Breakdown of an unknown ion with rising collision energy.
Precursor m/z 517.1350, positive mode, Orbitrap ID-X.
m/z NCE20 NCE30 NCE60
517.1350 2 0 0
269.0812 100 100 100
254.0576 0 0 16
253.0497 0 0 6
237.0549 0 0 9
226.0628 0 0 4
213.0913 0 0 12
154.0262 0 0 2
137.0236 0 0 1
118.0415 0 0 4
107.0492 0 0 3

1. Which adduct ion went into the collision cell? [M+H]+
2. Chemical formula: C25H24O12
3. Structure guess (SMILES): c12cc(OC3OC(COC(=O)CC(=O)O)C(O)C(O)C3O)ccc1c(=O)c(-c1ccc(OC)cc1)co2
4. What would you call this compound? Formononetin 7-O-glucoside-6''-O-malonate
